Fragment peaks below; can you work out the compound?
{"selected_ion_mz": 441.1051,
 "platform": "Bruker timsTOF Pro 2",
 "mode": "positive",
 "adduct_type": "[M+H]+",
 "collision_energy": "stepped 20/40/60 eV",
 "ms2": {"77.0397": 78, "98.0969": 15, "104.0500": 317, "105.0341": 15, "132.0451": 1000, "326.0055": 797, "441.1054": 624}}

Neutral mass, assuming [M+H]+: 441.1051 - 1.0073 = 440.0978 Da.
Formula: C20H22ClFN2O4S, +1.2 ppm, RDBE 10 (one of 316 candidates at 10 ppm).
Identify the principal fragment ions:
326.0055 C14H10ClFNO3S+, loss of C6H13NO
104.0500 C7H6N+, loss of C13H17ClFNO4S
Here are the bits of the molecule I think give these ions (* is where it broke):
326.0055 *C(=O)c1ccc(CNS(=O)(=O)c2ccc(F)c(Cl)c2)cc1
104.0500 *NCc1ccc(*)cc1
In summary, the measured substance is CC1CN(C(=O)c2ccc(CNS(=O)(=O)c3ccc(F)c(Cl)c3)cc2)CC(C)O1, of composition C20H22ClFN2O4S.
